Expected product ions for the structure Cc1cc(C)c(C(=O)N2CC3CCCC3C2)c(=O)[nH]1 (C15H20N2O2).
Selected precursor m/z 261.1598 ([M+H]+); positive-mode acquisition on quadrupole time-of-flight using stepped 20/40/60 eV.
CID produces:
strong (>30%): 150.0557 [C8H8NO2+]
medium (5-30%): 94.0664 [C6H8N+] 112.1131 [C7H14N+] 261.1603 [C15H21N2O2+]
weak (<5%): 93.0585 [C6H7N+]
